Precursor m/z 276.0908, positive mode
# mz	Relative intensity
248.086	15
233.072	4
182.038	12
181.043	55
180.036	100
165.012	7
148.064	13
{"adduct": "[M+H]+", "candidate_formulas": "C10H15FN3O3P (+0.1 ppm), C12H13N5OS (-2.0 ppm), C9H19F2NO2S2 (+3.6 ppm), C6H18ClN5O3S (+5.9 ppm), C12H18FNOS2 (+7.8 ppm); 30 CHNOPSFCl formulas within 10 ppm", "formula": "C12H13N5OS", "smiles": "COc1ccc(-n2nnnc2SCCCC#N)cc1", "instrument": "Bruker timsTOF Pro 2", "collision_energy": "20 eV", "ccs": "160.4"}
